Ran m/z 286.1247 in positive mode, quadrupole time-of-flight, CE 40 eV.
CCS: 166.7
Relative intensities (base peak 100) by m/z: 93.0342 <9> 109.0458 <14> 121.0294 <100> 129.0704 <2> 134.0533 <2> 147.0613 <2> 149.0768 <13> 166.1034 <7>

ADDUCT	[M+H]+
DIAGNOSTIC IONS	109.0458 = fluorobenzyl
FORMULA	C17H16FNO2
SMILES	c1ccc(O)c(C(=O)N2CCC(c3cccc(F)c3)C2)c1
